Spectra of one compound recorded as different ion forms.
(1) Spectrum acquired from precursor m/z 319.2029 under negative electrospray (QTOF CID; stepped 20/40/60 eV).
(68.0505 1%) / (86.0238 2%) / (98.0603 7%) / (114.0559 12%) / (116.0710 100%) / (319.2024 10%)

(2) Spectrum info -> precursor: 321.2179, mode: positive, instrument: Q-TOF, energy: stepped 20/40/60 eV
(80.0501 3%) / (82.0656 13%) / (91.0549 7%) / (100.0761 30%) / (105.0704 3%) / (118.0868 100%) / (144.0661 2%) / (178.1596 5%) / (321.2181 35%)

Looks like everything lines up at 320.2102 from 319.2029 as [M-H]-, 320.2106 from 321.2179 as [M+H]+ neutral.
formula: C18H28N2O3
fragments: from the [M-H]- precursor, 116.0710 C5H10NO2-, 114.0559 C5H8NO2-, 98.0603 C5H8NO-
smiles: CC(C)C(CNC(=O)N1CC(O)CC1CO)Cc1ccccc1
